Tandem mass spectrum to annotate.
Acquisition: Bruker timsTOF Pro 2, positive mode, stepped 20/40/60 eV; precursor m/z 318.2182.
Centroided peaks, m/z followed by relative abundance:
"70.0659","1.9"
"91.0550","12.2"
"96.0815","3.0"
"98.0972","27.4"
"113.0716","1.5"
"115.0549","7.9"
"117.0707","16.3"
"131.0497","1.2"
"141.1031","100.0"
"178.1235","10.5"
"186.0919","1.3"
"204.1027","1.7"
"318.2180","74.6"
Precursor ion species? [M+H]+
Theoretical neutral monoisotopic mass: 317.2103
What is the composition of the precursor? C18H28N3O2+
Which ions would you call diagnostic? 91.0550 = benzyl/tropylium
What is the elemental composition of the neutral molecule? C18H27N3O2
Structural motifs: tertiary amine, urea, benzene ring, piperidine, morpholine
Molecular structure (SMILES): CN1CCC(NC(=O)N2CCOC(Cc3ccccc3)C2)CC1
